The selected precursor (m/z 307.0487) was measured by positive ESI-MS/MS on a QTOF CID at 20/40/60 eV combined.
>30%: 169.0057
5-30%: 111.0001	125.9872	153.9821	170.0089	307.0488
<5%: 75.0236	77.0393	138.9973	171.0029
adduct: [M+H]+
neutral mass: 306.0407
fragments: 169.0057 C8H6ClO2+; 153.9821 C7H3ClO2+; 125.9872 C6H3ClO+
diagnostic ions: 77.0393 = phenyl
formula: C14H11ClN2O4
groups: amide; methoxy; nitro; benzene ring; aryl chloride
smiles: COc1cccc(Cl)c1C(=O)Nc1ccc([N+](=O)[O-])cc1
